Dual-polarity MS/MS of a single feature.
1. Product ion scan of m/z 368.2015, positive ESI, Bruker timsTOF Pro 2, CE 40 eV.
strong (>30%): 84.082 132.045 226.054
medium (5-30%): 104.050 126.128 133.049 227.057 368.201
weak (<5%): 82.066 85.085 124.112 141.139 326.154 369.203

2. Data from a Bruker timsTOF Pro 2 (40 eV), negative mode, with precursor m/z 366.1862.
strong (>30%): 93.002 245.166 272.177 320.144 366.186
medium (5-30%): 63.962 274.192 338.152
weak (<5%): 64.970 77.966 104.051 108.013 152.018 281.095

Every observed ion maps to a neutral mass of 367.1942 from 368.2015 as [M+H]+; 367.1935 from 366.1862 as [M-H]-.
1. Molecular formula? C18H29N3O3S
2. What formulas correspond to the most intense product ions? from the [M-H]- precursor, 320.144 C16H22N3O2S-; 272.177 C16H22N3O-; 245.166 C15H21N2O-; 93.002 C2H5O2S-; 63.962 O2S-
3. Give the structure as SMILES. CCS(=O)(=O)NCc1ccc(C(=O)NC2CN(C(C)C)CC2C)cc1
